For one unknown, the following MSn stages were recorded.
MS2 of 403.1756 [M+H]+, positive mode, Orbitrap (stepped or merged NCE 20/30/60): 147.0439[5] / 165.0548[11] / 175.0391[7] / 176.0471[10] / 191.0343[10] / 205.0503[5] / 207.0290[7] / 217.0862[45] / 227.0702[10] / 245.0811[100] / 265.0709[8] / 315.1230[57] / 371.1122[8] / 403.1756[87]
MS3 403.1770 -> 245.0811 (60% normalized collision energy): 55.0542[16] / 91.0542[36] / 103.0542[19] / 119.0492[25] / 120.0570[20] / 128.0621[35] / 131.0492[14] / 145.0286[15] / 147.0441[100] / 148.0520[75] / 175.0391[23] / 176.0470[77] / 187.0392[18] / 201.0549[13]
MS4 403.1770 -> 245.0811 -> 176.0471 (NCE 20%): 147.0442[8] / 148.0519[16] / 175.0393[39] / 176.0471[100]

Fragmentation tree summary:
C22H27O7+ -(C8H14O3)-> C14H13O4+ -(C4H5O)-> C10H8O3+
formula: C22H26O7
smiles: C(=O)(OC(C)(C)C1Oc2cc3oc(=O)ccc3cc2C1OC(=O)C(C)C)C(C)C
